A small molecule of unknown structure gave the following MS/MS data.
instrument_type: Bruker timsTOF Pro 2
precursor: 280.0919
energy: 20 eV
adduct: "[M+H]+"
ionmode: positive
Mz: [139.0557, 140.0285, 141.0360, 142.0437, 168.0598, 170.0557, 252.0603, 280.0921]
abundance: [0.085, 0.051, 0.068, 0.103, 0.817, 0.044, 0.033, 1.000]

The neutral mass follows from [M+H]+ as 280.0919 - 1.0073 = 279.0846 Da.
formula_candidates=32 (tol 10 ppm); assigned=C13H14FN3OS; error=+1.7 ppm; rdbe=8
Sub-formulas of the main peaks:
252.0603 C11H11FN3OS+, loss of ethylene (C2H4)
142.0437 C5H8N3S+, loss of C8H7FO
139.0557 C8H8FO+, loss of C5H7N3S
Matched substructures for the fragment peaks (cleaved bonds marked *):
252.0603 *C(*)c1nnc(SCCOc2ccccc2F)[nH]1
142.0437 *Sc1nnc(C2CC2)[nH]1
139.0557 *CCOc1ccccc1F
The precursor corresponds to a C13H14FN3OS species with structure Fc1ccccc1OCCSc1nnc(C2CC2)[nH]1.
